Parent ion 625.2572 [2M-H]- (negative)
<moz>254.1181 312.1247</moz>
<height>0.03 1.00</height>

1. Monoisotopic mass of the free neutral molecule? 313.1314
2. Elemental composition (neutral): C18H19NO4
3. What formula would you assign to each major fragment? 312.1247 C18H18NO4-
4. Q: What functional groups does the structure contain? carboxylic acid; amide; benzene ring
5. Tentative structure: c1cccc(CCN(C)C(=O)c2cccc(OCC(=O)O)c2)c1
6. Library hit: 2-{3-[methyl(2-phenylethyl)carbamoyl]phenoxy}acetic acid
7. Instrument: Bruker timsTOF Pro 2
8. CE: 20 eV
9. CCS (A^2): 240.7
